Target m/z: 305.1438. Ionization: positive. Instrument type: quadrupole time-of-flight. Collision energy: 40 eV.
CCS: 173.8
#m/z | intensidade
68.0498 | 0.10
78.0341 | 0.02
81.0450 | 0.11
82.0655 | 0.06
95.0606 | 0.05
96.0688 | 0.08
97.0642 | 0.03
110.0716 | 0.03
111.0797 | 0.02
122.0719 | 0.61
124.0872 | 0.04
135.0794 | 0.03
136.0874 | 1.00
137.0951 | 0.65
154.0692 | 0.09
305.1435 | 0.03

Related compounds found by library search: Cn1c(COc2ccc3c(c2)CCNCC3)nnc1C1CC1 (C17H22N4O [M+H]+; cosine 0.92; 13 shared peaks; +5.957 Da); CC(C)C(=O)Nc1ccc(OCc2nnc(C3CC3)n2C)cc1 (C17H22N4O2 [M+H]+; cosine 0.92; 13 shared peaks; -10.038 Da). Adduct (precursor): [M+H]+. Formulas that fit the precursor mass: C16H26Cl2O (+1.5 ppm), C15H20N4OS (+2.4 ppm), C11H20N4O6 (-5.8 ppm), C9H23Cl2FN6 (+6.6 ppm); 32 CHNOPSFCl formulas within 10 ppm. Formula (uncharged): C15H20N4OS. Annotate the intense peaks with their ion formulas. 154.0692 C8H12NS+, 136.0874 C7H10N3+, 124.0872 C6H10N3+, 122.0719 C6H8N3+, 81.0450 C4H5N2+. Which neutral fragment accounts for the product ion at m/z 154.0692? C7H9N3O. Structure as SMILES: C(c1nnc(C2CC2)n1C)n1c2c(sc1=O)CC(C)CC2.
